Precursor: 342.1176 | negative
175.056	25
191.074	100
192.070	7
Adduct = [M-H]-
Candidate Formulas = C17H15F2N5O (+1.2 ppm), C11H17F4N5O3 (-5.5 ppm), C10H18N9O3P (-6.3 ppm), C11H19F6NO4 (+8.9 ppm), C15H17N7OS (+9.8 ppm); 63 CHNOPSFCl formulas within 10 ppm
Formula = C17H15F2N5O
Fragments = 191.074 C9H8FN4-
Name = 3-{[3-(4-fluorophenyl)-1H-1,2,4-triazol-5-yl]methyl}-1-[(3-fluorophenyl)methyl]urea
Smiles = O=C(NCc1cccc(F)c1)NCc1nc(-c2ccc(F)cc2)n[nH]1
Instrument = Bruker timsTOF Pro 2
Collision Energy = 20/40/60 eV combined
Ccs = 196.0
